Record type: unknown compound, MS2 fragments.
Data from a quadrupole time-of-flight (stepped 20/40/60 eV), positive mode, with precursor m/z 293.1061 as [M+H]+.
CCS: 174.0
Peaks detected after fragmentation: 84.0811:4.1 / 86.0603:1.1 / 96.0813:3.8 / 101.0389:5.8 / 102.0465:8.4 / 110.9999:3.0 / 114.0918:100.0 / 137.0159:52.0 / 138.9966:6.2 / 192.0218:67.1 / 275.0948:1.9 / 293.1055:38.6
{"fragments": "192.0218 C10H7ClNO+, 114.0918 C6H12NO+, 110.9999 C6H4Cl+, 96.0813 C6H10N+, 84.0811 C5H10N+", "diagnostic_ions": "84.0811 = tetrahydropyridinium (piperidine type)", "formula": "C15H17ClN2O2", "smiles": "OC1CCCN(Cc2ncc(-c3ccc(Cl)cc3)o2)C1"}
